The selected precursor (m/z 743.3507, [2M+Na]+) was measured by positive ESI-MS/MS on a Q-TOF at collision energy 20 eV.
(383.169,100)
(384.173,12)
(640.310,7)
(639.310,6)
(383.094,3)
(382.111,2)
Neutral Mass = 360.1798
Formula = C18H24N4O4
